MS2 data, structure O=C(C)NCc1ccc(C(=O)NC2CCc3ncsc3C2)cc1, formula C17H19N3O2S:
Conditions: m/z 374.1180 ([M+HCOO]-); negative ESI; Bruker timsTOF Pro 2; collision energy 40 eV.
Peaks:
# high (over 30%)
217.0984 [C12H13N2O2-]
# mid (5 to 30%)
148.0802 / 328.1146 [C17H18N3O2S-]
